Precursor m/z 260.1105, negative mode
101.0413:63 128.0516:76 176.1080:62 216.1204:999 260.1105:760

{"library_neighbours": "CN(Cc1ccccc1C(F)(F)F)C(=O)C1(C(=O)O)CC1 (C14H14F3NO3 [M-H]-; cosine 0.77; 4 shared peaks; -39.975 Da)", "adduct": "[M-H]-", "neutral_mass": "261.1176", "formula": "C12H17F2NO3", "rdbe": "4", "smiles": "O=C(O)C1CCCN(C(=O)C2(C(F)F)CCC2)C1", "instrument": "Bruker timsTOF Pro 2", "collision_energy": "20 eV", "ccs": "157.9"}
